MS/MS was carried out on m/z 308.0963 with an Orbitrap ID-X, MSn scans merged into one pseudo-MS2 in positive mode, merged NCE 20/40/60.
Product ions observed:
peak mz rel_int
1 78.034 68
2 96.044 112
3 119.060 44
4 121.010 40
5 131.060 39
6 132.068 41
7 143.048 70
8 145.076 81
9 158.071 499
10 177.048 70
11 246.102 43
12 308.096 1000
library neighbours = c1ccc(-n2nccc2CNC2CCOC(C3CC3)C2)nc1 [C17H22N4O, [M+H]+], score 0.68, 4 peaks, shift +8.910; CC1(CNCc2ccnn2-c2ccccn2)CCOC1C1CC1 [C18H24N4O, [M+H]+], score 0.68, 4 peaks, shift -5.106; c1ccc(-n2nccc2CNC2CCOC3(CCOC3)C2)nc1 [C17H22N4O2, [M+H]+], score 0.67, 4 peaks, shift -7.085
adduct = [M+H]+
candidate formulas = C16H13N5S (-0.5 ppm), C17H19Cl2N (-1.4 ppm), C8H17N7O2S2 (+1.7 ppm), C11H16F2N3O3P (-2.3 ppm), C9H19F2NO6S (-3.6 ppm); 23 CHNOPSFCl formulas within 5 ppm
formula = C16H13N5S
rdbe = 13
smiles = Cc1nc2ccccn2c1-c1n[nH]c(=S)n1-c1ccccc1
name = 5-(2-methylimidazo[1,2-a]pyridin-3-yl)-4-phenyl-4H-1,2,4-triazole-3-thiol
